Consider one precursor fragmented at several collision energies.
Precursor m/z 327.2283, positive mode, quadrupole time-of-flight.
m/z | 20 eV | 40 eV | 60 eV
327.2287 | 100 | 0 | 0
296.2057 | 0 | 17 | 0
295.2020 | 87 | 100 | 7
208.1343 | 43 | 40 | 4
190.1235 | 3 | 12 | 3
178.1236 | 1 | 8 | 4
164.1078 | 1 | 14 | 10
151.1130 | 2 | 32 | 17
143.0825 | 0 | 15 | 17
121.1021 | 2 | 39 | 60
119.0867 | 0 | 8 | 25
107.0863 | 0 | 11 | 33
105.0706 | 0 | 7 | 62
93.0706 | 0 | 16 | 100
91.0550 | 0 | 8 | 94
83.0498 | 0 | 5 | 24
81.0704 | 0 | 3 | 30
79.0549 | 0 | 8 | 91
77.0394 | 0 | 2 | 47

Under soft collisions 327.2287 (C17H31N2O4+) leads; under hard collisions 93.0706 (C7H9+) leads.
{"adduct": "[M+H]+", "fragments": "295.2020 C16H27N2O3+, 208.1343 C12H18NO2+, 190.1235 C12H16NO+, 164.1078 C10H14NO+, 151.1130 C10H15O+, 143.0825 C6H11N2O2+, 121.1021 C9H13+, 119.0867 C9H11+", "formula": "C17H30N2O4", "smiles": "COCC(COC)NC(=O)N1CC2(CCOCC2)C2CCCC21"}
